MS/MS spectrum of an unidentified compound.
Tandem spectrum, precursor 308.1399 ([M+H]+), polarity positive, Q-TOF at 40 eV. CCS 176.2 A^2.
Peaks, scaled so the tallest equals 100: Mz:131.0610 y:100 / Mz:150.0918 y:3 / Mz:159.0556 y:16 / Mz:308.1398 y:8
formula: C18H17N3O2
name: 1-(2-methyl-3,4-dihydro-2H-1,4-benzoxazin-4-yl)-2-{1H-pyrrolo[2,3-b]pyridin-3-yl}ethan-1-one
smiles: c1cnc2[nH]cc(CC(=O)N3CC(C)Oc4ccccc43)c2c1
